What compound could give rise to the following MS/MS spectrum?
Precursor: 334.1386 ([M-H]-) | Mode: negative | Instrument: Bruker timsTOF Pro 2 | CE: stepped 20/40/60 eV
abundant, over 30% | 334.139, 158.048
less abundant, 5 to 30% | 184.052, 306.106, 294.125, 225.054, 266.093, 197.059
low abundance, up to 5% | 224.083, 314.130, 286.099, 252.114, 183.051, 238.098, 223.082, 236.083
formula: C17H19F2N3O2
smiles: Cc1nc2cc(C(=O)N(CC(F)F)CC3CCC3)ccc2c(=O)[nH]1
